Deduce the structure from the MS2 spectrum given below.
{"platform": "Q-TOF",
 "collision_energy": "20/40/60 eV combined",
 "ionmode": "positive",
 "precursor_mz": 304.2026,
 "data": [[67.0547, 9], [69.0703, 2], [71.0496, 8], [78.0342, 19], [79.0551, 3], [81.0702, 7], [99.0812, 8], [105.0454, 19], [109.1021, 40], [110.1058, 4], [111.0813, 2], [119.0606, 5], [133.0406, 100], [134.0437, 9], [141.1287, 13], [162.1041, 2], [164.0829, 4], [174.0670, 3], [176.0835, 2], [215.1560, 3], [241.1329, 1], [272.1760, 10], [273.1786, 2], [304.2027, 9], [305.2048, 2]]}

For [M+H]+ the neutral molecule weighs 304.2026 - 1.0073 = 303.1953.
Against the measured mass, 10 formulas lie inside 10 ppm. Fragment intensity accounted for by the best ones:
C17H25N3O2 +2.1 ppm, 93%
C15H30NO3P -3.3 ppm, 36%
C16H30ClNO2 -3.9 ppm, 35%
C12H26ClN7 +5.0 ppm, 61%
C10H22FN9O +7.2 ppm, 45%
Peak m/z 141.1287 is consistent with C9H17O+, a subformula of C17H25N3O2 but not of C12H26ClN7.
Final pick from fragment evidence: C17H25N3O2, at +2.1 ppm, RDBE 7.
Interpreting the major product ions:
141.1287 C9H17O+, loss of C8H9N3O
133.0406 C7H5N2O+, loss of C10H21NO
109.1021 C8H13+, loss of C9H13N3O2
105.0454 C6H5N2+, loss of C11H21NO2
78.0342 C5H4N+, loss of C12H22N2O2
Taken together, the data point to C(=O)(c1cc(C#N)cn1C)N(C)C1CC(OC)C1(CC)CC (C17H25N3O2).
